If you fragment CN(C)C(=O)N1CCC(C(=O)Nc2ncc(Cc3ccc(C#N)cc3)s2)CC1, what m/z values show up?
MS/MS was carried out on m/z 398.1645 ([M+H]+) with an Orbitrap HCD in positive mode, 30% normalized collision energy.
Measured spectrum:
353.107 5 C18H17N4O2S+
255.149 4
242.038 10 C12H8N3OS+
240.138 10
216.059 4 C11H10N3S+
183.113 5 C9H15N2O2+
112.075 100 C6H10NO+
84.080 5 C5H10N+
